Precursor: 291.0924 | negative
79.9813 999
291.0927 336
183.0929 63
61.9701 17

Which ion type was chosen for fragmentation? [M-H]-
Formula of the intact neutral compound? C13H16N4O2S
Resolved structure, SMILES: NS(=O)(=O)NCc1nn(-c2ccccc2)c2c1CCC2
MS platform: Bruker timsTOF Pro 2
CE: 20 eV
CCS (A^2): 174.3
